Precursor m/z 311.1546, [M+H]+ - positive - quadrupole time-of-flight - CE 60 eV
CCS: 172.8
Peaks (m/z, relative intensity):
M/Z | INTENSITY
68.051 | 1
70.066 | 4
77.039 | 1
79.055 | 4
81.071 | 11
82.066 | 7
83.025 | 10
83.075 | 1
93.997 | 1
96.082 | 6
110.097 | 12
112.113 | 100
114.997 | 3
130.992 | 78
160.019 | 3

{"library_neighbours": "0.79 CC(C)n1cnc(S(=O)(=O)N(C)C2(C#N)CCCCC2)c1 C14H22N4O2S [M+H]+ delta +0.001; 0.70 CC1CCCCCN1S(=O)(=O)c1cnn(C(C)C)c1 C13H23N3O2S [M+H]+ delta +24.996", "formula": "C14H22N4O2S", "fragments": "130.992 C3H3N2O2S+, 112.113 C7H14N+, 110.097 C7H12N+, 96.082 C6H10N+, 82.066 C5H8N+, 81.071 C6H9+, 79.055 C6H7+", "name": "N-(1-cyanocyclohexyl)-N-methyl-1-(propan-2-yl)-1H-pyrazole-4-sulfonamide", "smiles": "CC(C)n1cc(S(=O)(=O)N(C)C2(C#N)CCCCC2)cn1"}
